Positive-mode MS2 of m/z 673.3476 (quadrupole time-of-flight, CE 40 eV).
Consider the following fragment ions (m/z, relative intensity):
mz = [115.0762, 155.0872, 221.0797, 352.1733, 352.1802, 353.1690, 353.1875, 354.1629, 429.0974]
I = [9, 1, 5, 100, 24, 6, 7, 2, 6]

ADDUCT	[2M+Na]+
NEUTRAL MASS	325.1790
FORMULA	C19H23N3O2
SMILES	C1CC(NC(=O)c2cc(C3CC3)[nH]n2)CCC1Oc1ccccc1
NAME	5-cyclopropyl-N-[(1r,4r)-4-phenoxycyclohexyl]-1H-pyrazole-3-carboxamide
